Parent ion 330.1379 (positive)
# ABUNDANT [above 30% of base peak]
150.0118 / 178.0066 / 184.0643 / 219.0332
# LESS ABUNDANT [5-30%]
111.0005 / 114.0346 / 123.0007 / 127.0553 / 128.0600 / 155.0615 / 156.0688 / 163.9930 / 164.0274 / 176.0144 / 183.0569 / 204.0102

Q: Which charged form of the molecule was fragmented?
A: [M+H]+
Q: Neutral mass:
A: 329.1295
Q: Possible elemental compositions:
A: C10H22Cl2FN7 (+2.6 ppm), C18H20ClN3O (+3.4 ppm), C12H22ClF2N3O3 (-3.5 ppm), C19H15N5O (+9.0 ppm); 42 CHNOPSFCl formulas within 10 ppm
Q: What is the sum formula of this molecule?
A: C18H20ClN3O
Q: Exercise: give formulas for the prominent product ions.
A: 219.0332 C11H8ClN2O+, 156.0688 C10H8N2+, 111.0005 C6H4Cl+
Q: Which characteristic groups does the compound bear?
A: amide; benzene ring; piperidine; pyrazole; aryl chloride
Q: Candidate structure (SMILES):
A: c1cccc(Cl)c1-c1nn(C)cc1C(=O)N1CCCC2(CC2)C1
Q: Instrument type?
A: Bruker timsTOF Pro 2
Q: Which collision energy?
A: 60 eV
Q: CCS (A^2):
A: 173.7
